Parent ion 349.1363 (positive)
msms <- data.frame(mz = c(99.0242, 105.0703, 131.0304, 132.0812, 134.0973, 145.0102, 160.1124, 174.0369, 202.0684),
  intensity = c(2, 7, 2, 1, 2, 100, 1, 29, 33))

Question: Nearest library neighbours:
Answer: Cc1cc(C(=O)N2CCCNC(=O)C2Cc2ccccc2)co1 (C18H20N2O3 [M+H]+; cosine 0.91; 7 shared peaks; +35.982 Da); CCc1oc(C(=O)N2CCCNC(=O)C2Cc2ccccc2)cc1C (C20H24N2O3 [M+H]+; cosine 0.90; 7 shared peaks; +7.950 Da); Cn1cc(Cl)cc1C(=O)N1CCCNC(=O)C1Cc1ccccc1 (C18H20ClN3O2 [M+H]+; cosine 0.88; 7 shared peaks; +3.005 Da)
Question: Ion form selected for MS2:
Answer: [M+H]+
Question: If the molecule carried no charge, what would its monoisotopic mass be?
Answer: 348.1285
Question: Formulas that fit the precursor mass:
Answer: C18H18F2N2O3 (+1.4 ppm), C21H20N2OS (-1.8 ppm), C8H16F4N8O3 (+2.5 ppm), C13H19ClF2N6O (+3.8 ppm); 84 CHNOPSFCl formulas within 10 ppm
Question: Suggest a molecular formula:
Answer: C18H18F2N2O3
Question: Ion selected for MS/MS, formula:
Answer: C18H19F2N2O3+
Question: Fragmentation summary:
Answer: 202.0684 C9H10F2NO2+, 174.0369 C7H6F2NO2+, 145.0102 C6H3F2O2+, 105.0703 C8H9+
Question: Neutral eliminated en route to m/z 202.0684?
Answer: C9H9NO
Question: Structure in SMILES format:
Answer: O=C1NCCCN(C(=O)c2ccc(C(F)F)o2)C1Cc1ccccc1
Question: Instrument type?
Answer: Bruker timsTOF Pro 2
Question: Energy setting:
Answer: 40 eV
Question: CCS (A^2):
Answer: 175.9
